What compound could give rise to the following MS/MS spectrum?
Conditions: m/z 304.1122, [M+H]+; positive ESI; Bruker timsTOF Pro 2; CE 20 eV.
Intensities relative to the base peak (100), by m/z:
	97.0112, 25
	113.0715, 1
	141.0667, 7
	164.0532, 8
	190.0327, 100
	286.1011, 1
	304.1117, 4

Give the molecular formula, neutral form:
C15H17N3O2S
Structure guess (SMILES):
c1ccc(Cn2cccc2C(=O)NC2CCCNC2=O)s1
